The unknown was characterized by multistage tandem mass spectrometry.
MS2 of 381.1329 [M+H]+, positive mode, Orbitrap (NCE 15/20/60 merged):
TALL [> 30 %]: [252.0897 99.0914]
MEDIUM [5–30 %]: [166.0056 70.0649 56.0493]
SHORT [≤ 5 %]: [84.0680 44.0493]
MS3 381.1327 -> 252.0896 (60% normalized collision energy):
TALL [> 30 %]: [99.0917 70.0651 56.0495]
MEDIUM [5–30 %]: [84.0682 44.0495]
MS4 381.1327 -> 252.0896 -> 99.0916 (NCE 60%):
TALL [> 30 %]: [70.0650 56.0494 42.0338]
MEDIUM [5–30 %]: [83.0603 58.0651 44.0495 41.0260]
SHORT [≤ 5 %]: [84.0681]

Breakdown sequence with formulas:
C17H22ClN4O4+ -(C5H7NO3)-> C12H15ClN3O+ -(C7H4ClNO)-> C5H11N2+
Question: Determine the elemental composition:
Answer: C17H21ClN4O4
Question: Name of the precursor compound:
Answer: ETHYL 2-({4-[(6-CHLORO-1,3-BENZOXAZOL-2-YL)METHYL]PIPERAZINE-1-CARBONYL}AMINO)ACETATE
Question: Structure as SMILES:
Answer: CCOC(=O)CNC(=O)N1CCN(Cc2nc3ccc(Cl)cc3o2)CC1
